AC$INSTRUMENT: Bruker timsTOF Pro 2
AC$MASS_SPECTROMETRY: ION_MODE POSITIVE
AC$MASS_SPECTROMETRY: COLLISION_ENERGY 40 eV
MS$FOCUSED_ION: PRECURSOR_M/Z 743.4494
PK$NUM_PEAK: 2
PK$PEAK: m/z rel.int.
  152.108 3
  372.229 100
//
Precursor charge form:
[2M+H]+
Which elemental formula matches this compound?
C21H29N3O3
Structural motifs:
amide; lactam; methoxy; tertiary amine; benzene ring; piperidine
Candidate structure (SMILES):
COc1ccc(NC(=O)C2CCN(C3CC3)CC2)cc1N1CCCCC1=O
